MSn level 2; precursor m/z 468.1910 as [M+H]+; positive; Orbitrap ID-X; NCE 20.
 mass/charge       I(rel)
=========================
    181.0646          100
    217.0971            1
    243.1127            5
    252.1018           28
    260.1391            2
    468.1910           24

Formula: C28H25N3O4
Smiles: C(CNC(=O)C1c2ccccc2Oc2ccccc21)n1nc(-c2ccc(OCC)cc2)ccc1=O
